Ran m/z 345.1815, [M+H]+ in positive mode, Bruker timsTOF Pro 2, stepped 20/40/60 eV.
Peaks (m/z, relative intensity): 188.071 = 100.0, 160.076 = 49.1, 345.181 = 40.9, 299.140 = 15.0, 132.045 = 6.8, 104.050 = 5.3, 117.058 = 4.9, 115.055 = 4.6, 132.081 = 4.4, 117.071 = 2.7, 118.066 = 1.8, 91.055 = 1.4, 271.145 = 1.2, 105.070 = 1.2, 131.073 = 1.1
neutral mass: 344.1736
precursor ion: C19H25N2O4+
formula: C19H24N2O4
rdbe: 9
groups: ester; amide; lactam; benzene ring; piperidine
smiles: CCOC(=O)C1CCCN(C(=O)c2cccc(N3CCCC3=O)c2)C1
